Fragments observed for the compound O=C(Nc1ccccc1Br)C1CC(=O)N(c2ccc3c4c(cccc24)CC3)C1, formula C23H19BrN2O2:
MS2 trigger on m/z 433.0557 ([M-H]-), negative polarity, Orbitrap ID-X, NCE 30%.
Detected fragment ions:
* 78.918 100
* 250.087 6
* 251.967 45
* 433.058 4
